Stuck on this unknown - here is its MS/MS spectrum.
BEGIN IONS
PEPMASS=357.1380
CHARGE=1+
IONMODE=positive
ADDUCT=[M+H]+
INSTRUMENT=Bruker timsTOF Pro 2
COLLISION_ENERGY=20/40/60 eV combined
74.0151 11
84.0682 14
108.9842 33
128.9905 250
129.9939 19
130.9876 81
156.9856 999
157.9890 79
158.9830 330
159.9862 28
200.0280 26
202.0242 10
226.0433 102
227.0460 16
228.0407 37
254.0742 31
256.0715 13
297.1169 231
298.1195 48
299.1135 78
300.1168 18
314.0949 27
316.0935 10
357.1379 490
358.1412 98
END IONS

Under [M+H]+, neutral M equals 357.1380 - 1.0073 = 356.1307 Da.
Of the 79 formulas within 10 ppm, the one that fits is C17H22ClFN2O3 (+1.2 ppm, RDBE 7).
Fragment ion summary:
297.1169 C15H19ClFN2O+, loss of C2H4O2
226.0433 C11H10ClFNO+, loss of C6H13NO2
156.9856 C7H3ClFO+, loss of C10H20N2O2
128.9905 C6H3ClF+, loss of C11H20N2O3
108.9842 C6H2Cl+, loss of C11H21FN2O3
Identified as methyl 2-[4-(2-chloro-4-fluorobenzoyl)piperazin-1-yl]-3-methylbutanoate (C17H22ClFN2O3); SMILES: COC(=O)C(C(C)C)N1CCN(C(=O)c2ccc(F)cc2Cl)CC1
